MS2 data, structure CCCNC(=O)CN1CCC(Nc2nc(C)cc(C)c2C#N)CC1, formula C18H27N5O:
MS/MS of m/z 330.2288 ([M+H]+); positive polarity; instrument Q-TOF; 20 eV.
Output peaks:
strong (>30%): 183.150 330.229
medium (5-30%): 96.081 129.103 200.119 243.161
